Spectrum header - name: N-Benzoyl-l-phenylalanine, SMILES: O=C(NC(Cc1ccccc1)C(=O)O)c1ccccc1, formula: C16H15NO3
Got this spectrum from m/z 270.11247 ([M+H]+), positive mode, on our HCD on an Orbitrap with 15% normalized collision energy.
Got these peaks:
{"mz_array": [105.03332, 120.08061, 224.10701, 270.11258],
 "intensity_array": [100, 45, 32, 5]}
